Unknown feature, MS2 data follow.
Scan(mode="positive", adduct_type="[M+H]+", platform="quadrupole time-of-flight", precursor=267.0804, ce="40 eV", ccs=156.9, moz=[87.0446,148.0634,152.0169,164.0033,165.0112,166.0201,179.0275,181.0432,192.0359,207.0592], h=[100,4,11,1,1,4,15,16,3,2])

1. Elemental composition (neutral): C12H14N2O3S
2. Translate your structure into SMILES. COc1ccc2nc(SCCOC(C)=O)[nH]c2c1
